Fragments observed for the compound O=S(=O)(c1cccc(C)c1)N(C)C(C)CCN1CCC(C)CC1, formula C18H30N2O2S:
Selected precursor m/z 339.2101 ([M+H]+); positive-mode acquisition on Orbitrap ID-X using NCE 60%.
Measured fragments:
strong (>30%): 112.112
medium (5-30%): 70.065 109.065 44.049 155.016 69.070 91.054
weak (<5%): 154.159 212.075 56.049 119.060
